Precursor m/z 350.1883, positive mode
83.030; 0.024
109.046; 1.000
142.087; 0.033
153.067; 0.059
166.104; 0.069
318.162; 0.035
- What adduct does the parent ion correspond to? [M+H]+
- Give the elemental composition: C18H24FN3O3
- Product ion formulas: 318.162 C17H21FN3O2+, 166.104 C10H13FN+, 109.046 C7H6F+
- Detected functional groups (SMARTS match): methoxy, urea, carbamate, benzene ring, piperidine, aryl fluoride
- Elucidated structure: COC(=O)N1CCCC(NC(=O)N(Cc2ccccc2F)C2CC2)C1
- Identified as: methyl 3-({cyclopropyl[(2-fluorophenyl)methyl]carbamoyl}amino)piperidine-1-carboxylate
- Which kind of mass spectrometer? Bruker timsTOF Pro 2
- Collision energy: 40 eV
- Collision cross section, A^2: 175.3
